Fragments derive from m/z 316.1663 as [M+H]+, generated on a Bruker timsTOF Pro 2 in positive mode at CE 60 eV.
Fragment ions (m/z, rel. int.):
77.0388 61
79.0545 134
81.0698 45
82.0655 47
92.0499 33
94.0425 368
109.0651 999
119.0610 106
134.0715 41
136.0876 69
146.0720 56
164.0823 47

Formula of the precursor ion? C17H22N3O3+
Q: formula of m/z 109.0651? C7H9O+
Which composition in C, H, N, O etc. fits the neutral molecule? C17H21N3O3
From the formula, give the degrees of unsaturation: 9
Which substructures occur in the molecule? alcohol; aniline nitrogen; furan; pyrazole
Candidate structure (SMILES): CCc1ccc(CNc2cc(-c3ccoc3C)nn2CCO)o1
